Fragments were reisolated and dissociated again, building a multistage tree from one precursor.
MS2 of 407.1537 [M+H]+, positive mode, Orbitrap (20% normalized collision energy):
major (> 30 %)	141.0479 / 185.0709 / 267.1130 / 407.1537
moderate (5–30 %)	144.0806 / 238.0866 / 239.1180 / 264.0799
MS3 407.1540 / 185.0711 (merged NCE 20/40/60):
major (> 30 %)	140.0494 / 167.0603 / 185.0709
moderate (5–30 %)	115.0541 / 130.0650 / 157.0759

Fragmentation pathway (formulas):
C22H23N4O2S+, minus C11H14N2OS gives C11H9N2O+
formula: C22H22N4O2S
smiles: Cc1cc(C)nc(SCc2ccc(C(=O)NCCc3c[nH]c4ccccc34)o2)n1
